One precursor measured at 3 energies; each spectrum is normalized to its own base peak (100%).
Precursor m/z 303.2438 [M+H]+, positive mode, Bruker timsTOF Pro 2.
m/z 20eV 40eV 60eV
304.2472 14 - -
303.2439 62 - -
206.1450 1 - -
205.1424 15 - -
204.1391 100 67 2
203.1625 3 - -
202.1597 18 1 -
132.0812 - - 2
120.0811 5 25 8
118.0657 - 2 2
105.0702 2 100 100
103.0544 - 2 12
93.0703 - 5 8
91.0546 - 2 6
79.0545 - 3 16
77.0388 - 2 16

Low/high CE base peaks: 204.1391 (C13H18NO+) / 105.0702 (C8H9+).
Question: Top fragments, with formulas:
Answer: 204.1391 C13H18NO+; 202.1597 C14H20N+; 120.0811 C8H10N+; 105.0702 C8H9+; 103.0544 C8H7+; 79.0545 C6H7+; 77.0388 C6H5+
Question: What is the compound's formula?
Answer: C19H30N2O
Question: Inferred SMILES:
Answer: c1ccc(CN2CCC(O)CC2)c(CNC(C)C2CCC2)c1
